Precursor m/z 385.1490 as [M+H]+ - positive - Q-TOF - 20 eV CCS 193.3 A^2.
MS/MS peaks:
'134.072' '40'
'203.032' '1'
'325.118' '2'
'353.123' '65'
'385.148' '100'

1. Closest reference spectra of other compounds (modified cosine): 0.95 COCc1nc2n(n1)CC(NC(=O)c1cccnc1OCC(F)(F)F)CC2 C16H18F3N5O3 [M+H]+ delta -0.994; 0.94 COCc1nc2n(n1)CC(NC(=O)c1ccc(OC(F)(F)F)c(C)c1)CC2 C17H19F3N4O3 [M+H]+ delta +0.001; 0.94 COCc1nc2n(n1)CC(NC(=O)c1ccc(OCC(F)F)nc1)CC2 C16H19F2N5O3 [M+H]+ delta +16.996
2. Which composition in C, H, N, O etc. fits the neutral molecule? C17H19F3N4O3
3. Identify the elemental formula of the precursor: C17H20F3N4O3+
4. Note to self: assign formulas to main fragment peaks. 353.123 C16H16F3N4O2+
5. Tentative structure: COCc1nc2n(n1)CC(NC(=O)c1cccc(OCC(F)(F)F)c1)CC2
